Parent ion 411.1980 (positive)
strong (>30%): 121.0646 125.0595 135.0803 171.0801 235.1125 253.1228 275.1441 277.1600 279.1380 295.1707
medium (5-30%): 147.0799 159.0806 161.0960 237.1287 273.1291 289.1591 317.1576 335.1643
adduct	[M+H]+
neutral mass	410.1905
formula	C22H28F2O5
smiles	CC1CC2C3CC(F)C4=CC(=O)C=CC4(C)C3(F)C(O)CC2(C)C1(O)C(=O)CO
instrument	Orbitrap ID-X
collision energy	NCE 20
